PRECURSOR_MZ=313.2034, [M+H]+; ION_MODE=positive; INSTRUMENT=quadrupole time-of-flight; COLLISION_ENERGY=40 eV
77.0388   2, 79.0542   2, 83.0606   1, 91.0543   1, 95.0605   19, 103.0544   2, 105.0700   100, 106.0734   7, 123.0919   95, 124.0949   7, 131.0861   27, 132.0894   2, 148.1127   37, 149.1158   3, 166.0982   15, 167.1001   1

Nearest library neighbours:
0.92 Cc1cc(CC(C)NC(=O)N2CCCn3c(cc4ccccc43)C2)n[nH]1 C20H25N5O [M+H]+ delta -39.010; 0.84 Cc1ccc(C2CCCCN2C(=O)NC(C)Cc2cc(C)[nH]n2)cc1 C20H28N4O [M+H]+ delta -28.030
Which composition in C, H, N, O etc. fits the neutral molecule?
C18H24N4O
Connectivity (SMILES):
Cc1cc(CC(C)NC(=O)N2CCCc3ccccc3C2)n[nH]1
